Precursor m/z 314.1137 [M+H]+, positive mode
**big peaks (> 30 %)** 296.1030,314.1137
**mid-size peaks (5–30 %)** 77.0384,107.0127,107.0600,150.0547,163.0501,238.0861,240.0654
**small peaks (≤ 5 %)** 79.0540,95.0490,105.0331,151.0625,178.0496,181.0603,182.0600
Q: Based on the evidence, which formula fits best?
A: C16H15N3O4
Q: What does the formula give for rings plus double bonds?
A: 11
Q: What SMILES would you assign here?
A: O=C(Nc1ccc2c(c1)OCCO2)c1cc2c(nn1)CCOC2
Q: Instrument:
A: Orbitrap ID-X
Q: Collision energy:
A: merged NCE 20/45/60
